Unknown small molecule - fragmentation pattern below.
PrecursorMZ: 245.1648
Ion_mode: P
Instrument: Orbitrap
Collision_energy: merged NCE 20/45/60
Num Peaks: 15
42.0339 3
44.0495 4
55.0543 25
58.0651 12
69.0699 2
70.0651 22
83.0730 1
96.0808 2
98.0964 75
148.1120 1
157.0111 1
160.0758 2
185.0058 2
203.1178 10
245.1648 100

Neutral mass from [M+H]+: 245.1648 - 1.0073 = 244.1575 Da.
Candidates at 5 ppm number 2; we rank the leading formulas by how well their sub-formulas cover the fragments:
C15H20N2O -0.2 ppm, 98%
C12H21FN2O2 -4.8 ppm, 90%
Note: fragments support C15H20N2O best. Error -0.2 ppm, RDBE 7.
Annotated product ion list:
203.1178 C12H15N2O+, loss of C3H6
98.0964 C6H12N+, loss of C9H9NO
70.0651 C4H8N+, loss of C11H13NO
58.0651 C3H8N+, loss of C12H13NO
55.0543 C4H7+, loss of C11H14N2O
The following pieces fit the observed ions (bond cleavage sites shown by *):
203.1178 *CN1CC2CC(C1)c1cccc(=O)n1C2
98.0964 *CN(C*)CCC=C
70.0651 *N(*)CCC=C
55.0543 *CCC=C
Assigned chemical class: Alkaloids and derivatives > Lupin alkaloids
Identity: Rhombifoline, C15H20N2O, structure c1cc2n(c(=O)c1)CC1CC2CN(CCC=C)C1.
